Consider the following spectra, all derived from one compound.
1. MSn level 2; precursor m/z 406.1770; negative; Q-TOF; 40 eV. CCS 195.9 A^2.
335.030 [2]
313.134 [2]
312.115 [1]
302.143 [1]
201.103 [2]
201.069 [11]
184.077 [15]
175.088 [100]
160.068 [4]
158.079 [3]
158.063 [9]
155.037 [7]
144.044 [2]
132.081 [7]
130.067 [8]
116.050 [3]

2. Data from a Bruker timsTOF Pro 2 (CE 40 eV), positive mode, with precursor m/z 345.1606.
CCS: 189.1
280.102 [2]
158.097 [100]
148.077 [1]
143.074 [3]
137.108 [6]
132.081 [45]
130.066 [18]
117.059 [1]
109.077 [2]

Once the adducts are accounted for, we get 361.1788 from 406.1770 as [M+HCOO]-; 361.1799 from 345.1606 as [M+H-NH3]+.
- Molecular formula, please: C22H23N3O2
- Product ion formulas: from the [M+H-NH3]+ precursor, 158.097 C11H12N+; 132.081 C9H10N+; 130.066 C9H8N+
- Elucidated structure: CCn1cc(CC(=O)N2Cc3ccccc3CC2C(N)=O)c2ccccc21
- Which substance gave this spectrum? (3S)-2-[2-(1-ethyl-1H-indol-3-yl)acetyl]-1,2,3,4-tetrahydroisoquinoline-3-carboxamide
